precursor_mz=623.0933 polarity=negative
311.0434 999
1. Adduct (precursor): [2M-H]-
2. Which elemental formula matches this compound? C9H11F3N4O3S
3. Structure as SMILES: O=C(Nc1nnc(C(F)(F)F)s1)NC1(CO)CCOC1
4. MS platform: Bruker timsTOF Pro 2
5. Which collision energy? 20 eV
6. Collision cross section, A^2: 230.0
